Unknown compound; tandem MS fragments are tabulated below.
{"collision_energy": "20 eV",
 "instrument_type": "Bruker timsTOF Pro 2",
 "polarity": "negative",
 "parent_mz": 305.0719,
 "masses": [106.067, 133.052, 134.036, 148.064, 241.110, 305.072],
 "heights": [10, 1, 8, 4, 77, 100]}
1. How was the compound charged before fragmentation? [M-H]-
2. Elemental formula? C13H14N4O3S
3. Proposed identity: 4-(methylsulfamoyl)-N-[(pyrimidin-2-yl)methyl]benzamide
4. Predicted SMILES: CNS(=O)(=O)c1ccc(C(=O)NCc2ncccn2)cc1
